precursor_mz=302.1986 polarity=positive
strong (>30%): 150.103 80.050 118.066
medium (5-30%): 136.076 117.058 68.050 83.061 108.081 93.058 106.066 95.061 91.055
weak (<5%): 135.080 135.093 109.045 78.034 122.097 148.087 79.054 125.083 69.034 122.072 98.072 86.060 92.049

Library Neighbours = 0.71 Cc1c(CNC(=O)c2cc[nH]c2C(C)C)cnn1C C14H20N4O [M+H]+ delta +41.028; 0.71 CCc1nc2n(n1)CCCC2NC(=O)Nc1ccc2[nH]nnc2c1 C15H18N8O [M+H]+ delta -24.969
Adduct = [M+H]+
Neutral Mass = 301.1903
Candidate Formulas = C16H23N5O (+3.5 ppm), C10H25F2N5O3 (-4.1 ppm), C15H27NO5 (+8.0 ppm); 10 CHNOPSFCl formulas within 10 ppm
Formula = C16H23N5O
Smiles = CCc1nc2n(n1)CCCC2NC(=O)CCCn1cccc1
Instrument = Bruker timsTOF Pro 2
Collision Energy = 60 eV
Ccs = 166.7
